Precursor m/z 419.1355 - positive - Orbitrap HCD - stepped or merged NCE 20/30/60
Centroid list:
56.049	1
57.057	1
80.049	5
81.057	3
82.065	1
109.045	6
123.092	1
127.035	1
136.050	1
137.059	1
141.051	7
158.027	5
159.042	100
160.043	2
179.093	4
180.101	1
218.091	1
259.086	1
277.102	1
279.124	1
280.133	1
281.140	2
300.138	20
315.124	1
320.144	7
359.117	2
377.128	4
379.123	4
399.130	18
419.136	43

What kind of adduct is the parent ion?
[M+H]+
What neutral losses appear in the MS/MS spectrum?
FH (hydrogen fluoride) to 399.130
Proposed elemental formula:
C17H21F3N4O3S
Key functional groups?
sulfonamide; benzene ring; piperidine; trifluoromethyl
Enter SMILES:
Cn1c(C2CCN(S(C)(=O)=O)CC2)nn(Cc2cccc(C(F)(F)F)c2)c1=O
